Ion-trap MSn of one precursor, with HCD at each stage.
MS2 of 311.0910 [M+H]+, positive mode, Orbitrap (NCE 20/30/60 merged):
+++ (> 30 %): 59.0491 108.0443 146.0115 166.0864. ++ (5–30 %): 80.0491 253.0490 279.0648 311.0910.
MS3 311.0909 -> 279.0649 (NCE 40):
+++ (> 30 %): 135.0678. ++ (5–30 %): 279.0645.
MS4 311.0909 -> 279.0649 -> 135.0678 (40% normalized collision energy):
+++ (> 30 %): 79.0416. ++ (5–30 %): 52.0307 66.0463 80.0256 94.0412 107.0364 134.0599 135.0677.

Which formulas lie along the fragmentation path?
C13H16ClN4O3+ -(CH4O)-> C12H12ClN4O2+
Formula	C13H15ClN4O3
Smiles	c1(CNc2cn[nH]c(=O)c2Cl)ccc(OCCOC)nc1
